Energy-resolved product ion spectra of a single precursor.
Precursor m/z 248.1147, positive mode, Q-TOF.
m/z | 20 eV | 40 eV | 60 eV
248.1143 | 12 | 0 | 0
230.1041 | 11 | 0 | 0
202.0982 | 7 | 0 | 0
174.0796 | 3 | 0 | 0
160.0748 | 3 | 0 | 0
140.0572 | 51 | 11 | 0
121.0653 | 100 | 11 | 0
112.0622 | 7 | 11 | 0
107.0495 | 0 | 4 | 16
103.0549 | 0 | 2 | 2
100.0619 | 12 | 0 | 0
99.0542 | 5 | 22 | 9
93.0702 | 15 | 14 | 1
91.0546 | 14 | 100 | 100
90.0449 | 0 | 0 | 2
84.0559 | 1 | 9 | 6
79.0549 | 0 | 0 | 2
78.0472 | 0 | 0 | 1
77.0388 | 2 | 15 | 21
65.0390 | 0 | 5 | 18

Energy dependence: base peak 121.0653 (C8H9O+) at low CE -> 91.0546 (C7H7+) at high CE.
{"adduct": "[M+H]+", "formula": "C11H13N5O2", "smiles": "Cc1ccc(OCC(=O)Nc2nnn(C)n2)cc1"}
